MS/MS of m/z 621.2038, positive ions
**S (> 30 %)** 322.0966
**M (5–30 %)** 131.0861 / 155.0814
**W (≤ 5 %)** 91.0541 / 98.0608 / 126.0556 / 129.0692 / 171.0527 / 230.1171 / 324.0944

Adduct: [2M+Na]+
Neutral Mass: 299.1070
Formula: C16H14FN3O2
Fragments: 322.0966 C16H14FN3NaO2+
Smiles: O=C(NC1CCN(c2ccccc2F)C1=O)c1ccccn1
Name: N-[1-(2-fluorophenyl)-2-oxopyrrolidin-3-yl]pyridine-2-carboxamide
Instrument: Bruker timsTOF Pro 2
Collision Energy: 60 eV
Ccs: 241.0
